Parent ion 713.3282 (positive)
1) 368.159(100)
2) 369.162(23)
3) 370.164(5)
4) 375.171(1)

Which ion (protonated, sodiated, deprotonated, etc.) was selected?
[2M+Na]+
Molecular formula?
C18H23N3O4
Exercise: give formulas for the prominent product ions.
368.159 C18H23N3NaO4+
Instrument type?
Bruker timsTOF Pro 2
CE:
40 eV
Collision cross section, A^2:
253.1
